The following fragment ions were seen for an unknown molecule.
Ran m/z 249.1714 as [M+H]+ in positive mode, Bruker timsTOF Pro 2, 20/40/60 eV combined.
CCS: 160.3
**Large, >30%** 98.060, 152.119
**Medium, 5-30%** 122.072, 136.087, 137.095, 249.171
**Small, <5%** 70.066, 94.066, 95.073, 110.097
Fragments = 152.119 C8H14N3+, 136.087 C7H10N3+, 122.072 C6H8N3+, 98.060 C5H8NO+, 70.066 C4H8N+
Formula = C13H20N4O
Rdbe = 6
Smiles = CN1CC(Nc2nccc(C(C)(C)C)n2)CC1=O
